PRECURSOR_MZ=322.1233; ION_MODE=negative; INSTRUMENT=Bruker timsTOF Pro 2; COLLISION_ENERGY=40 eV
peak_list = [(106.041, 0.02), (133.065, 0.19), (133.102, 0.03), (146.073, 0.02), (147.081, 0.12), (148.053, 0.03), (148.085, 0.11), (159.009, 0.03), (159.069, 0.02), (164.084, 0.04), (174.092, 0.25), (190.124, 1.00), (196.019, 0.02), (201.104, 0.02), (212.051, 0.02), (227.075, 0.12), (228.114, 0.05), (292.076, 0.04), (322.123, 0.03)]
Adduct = [M-H]-
Precursor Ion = C15H20N3O3S-
Formula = C15H21N3O3S
Groups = methoxy, aniline nitrogen, sulfonamide, benzene ring, pyrazole
Smiles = COc1cc(C(C)C)c(S(=O)(=O)Nc2cnn(C)c2)cc1C
